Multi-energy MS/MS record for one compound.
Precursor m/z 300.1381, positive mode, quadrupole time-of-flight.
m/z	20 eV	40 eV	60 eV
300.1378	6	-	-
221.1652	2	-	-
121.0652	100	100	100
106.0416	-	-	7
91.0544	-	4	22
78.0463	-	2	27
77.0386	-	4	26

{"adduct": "[M+H]+", "fragments": "121.0652 C8H9O+; 91.0544 C7H7+; 78.0463 C6H6+; 77.0386 C6H5+", "formula": "C13H21N3O3S", "smiles": "COc1ccc(CN2CCCN(S(N)(=O)=O)CC2)cc1"}
